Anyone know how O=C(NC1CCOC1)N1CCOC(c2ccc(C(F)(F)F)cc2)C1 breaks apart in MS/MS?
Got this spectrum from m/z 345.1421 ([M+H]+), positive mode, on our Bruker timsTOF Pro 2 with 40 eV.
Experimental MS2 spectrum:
MAJOR, >30%: [214.084, 232.095]
MODERATE, 5-30%: [153.052, 159.042, 177.052, 188.069, 212.069, 258.074]
Collision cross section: 180.4
